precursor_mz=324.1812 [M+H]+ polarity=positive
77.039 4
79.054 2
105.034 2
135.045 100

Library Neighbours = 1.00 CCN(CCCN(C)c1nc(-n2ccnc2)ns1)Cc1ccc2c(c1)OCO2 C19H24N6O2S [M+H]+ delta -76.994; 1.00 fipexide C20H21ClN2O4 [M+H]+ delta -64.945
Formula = C17H25NO5
Precursor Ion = C17H26NO5+
Fragments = 135.045 C8H7O2+; 77.039 C6H5+
Smiles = CC1CN(CC(O)COCc2ccc3c(c2)OCO3)CC(C)O1
Instrument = Bruker timsTOF Pro 2
Collision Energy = 40 eV
Ccs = 169.4
